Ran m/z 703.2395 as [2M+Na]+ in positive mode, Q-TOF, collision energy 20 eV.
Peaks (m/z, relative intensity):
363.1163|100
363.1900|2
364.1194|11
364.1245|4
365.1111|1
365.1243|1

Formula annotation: C16H21FN2O3S.
